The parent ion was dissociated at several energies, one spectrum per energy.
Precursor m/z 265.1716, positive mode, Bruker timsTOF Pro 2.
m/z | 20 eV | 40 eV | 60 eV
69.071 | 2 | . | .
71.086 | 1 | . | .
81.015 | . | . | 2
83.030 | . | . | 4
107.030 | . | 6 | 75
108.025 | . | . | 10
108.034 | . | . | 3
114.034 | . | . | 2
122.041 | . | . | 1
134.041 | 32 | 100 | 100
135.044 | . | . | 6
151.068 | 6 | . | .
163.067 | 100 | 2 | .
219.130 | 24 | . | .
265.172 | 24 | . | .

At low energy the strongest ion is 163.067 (C9H8FN2+), but at high energy 134.041 (C8H5FN+) outgrows it.
adduct: [M+H]+
fragments: 219.130 C13H16FN2+, 163.067 C9H8FN2+, 134.041 C8H5FN+, 107.030 C7H4F+
formula: C15H21FN2O
smiles: CCOCC(NCc1cc(C#N)ccc1F)C(C)C
